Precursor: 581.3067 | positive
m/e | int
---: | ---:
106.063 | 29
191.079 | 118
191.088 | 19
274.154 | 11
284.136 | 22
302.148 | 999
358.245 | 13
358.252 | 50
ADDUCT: [2M+Na]+
FORMULA: C14H21N3O3
GROUPS: carboxylic acid; amide; piperidine; pyrazole
SMILES: CC(C)(C)n1cc(C(=O)N2CCCCC2C(=O)O)cn1
INSTRUMENT: Bruker timsTOF Pro 2
COLLISION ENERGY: 40 eV
CCS: 244.9
